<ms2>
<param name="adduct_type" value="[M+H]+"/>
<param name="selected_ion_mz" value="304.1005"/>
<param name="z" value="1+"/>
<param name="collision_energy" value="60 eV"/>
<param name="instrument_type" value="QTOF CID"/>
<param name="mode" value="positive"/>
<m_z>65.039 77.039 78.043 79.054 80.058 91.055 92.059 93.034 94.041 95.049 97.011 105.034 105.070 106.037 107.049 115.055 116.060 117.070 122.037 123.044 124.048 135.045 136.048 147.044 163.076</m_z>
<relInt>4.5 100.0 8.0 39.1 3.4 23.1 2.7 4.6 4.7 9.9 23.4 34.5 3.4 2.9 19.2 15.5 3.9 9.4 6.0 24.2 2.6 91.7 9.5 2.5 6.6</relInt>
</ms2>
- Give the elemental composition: C16H17NO3S
- Best-matching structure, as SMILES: O=C(Cc1cccs1)NCc1cccc2c1OCCCO2
- Compound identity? N-[(3,4-dihydro-2H-1,5-benzodioxepin-6-yl)methyl]-2-(thiophen-2-yl)acetamide
